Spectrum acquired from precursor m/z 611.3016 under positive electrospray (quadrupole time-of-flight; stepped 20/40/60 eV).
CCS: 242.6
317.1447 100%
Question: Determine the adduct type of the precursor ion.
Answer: [2M+Na]+
Question: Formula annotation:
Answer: C13H21F3N2O2
Question: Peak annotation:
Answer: 317.1447 C13H21F3N2NaO2+
Question: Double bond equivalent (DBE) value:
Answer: 3
